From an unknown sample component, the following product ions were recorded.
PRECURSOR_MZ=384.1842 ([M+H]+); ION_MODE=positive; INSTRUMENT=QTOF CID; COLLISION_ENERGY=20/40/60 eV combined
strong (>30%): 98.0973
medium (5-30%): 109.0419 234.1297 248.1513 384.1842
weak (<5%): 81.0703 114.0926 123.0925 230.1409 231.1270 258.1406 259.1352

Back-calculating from [M+H]+, 384.1842 - 1.0073 yields a neutral mass of 383.1769 Da.
63 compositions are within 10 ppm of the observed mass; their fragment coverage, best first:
C17H23F2N5O3 +0.1 ppm, 100%
C22H26ClN3O +1.3 ppm, 100%
C21H26N3O2P +1.7 ppm, 100%
C20H22FN5O2 +3.1 ppm, 100%
Coverage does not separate C20H22FN5O2 from C17H23F2N5O3; the formula is C20H22FN5O2 (+3.1 ppm, RDBE 12).
Sub-formulas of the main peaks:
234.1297 C14H17FNO+, loss of C6H6N4O
98.0973 C6H12N+, loss of C14H11FN4O2
Bond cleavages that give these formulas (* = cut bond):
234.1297 *C1CCCCCN1C(=O)Cc1cccc(F)c1
98.0973 *C1CCCCCN1*
Our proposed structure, Cn1cc(-c2nc(C3CCCCCN3C(=O)Cc3cccc(F)c3)no2)cn1, matches the formula C20H22FN5O2.
